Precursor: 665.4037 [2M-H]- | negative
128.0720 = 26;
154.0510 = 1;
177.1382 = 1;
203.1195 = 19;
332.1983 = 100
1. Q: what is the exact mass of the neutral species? 333.2052
2. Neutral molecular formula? C18H27N3O3
3. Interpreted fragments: 332.1983 C18H26N3O3-; 203.1195 C12H15N2O-; 128.0720 C6H10NO2-
4. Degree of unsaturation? 7
5. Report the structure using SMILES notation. CCC(C)c1nc(C)c(CC(=O)NC2CCC(C(=O)O)C2)c(C)n1
6. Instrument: Bruker timsTOF Pro 2
7. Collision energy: stepped 20/40/60 eV
8. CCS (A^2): 273.2
